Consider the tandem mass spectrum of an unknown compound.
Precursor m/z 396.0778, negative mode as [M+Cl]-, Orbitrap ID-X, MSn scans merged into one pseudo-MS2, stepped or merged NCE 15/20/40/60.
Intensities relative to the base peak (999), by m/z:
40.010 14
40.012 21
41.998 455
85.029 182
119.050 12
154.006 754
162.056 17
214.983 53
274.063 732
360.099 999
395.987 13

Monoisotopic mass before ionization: 361.1081. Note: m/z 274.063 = C15H13ClNO2-. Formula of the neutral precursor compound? C19H20ClNO4. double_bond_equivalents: 10. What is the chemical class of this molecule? Benzenoids > Benzene and substituted derivatives > Phenoxyacetic acid derivatives. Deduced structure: CC(C)(Oc1ccc(CCNC(=O)c2ccc(Cl)cc2)cc1)C(=O)O. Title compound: bezafibrate.
